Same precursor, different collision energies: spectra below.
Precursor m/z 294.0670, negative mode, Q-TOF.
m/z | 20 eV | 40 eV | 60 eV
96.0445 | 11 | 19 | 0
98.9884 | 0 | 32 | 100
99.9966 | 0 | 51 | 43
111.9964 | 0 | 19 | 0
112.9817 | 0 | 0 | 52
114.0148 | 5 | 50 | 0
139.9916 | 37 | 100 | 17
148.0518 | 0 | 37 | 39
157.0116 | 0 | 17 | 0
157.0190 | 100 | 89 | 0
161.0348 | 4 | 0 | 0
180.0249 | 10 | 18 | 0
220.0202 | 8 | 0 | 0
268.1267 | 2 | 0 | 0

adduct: [M-H]-
formula: C11H13N5O3S
smiles: CNC(=O)NC(=O)CSc1nncn1Cc1ccco1
